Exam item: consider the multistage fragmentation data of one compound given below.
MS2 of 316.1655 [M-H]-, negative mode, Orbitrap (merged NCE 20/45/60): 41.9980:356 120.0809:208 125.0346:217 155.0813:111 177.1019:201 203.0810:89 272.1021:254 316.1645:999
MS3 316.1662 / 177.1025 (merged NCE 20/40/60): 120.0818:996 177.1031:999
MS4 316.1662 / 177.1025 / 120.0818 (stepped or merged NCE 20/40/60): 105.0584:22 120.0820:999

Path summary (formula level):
C17H22N3O3-, minus C7H9NO2 gives C10H13N2O-, minus C2H3NO gives C8H10N-
What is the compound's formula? C17H23N3O3
Identify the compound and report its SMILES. CCC1(CC)NC(=O)N(CC(=O)Nc2cc(C)cc(C)c2)C1=O
